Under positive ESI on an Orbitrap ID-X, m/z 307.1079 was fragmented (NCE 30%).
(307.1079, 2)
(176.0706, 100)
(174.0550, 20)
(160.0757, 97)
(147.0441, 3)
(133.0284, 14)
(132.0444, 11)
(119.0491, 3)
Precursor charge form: [M+H-H2O]+
Candidate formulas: C18H16N2O4 (+0.6 ppm), C11H22ClN4O3P (-1.9 ppm), C15H17FN2O5 (-3.0 ppm), C12H17N6O3P (+3.7 ppm); 29 CHNOPSFCl formulas within 5 ppm
Best-fit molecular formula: C18H16N2O4
What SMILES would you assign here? O=C1c2ccccc2C(O)N1CCN1C(=O)c2ccccc2C1O
